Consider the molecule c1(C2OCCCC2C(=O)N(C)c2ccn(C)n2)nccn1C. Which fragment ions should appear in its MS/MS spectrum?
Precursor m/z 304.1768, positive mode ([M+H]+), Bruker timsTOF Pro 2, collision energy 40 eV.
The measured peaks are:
- 109.0404[14]
- 110.0721[7]
- 111.0454[23]
- 121.0765[13]
- 147.0927[32]
- 163.0877[6]
- 165.0668[19]
- 175.0878[18]
- 176.0846[6]
- 193.0979[100]
- 204.1206[10]
CCS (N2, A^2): 165.6
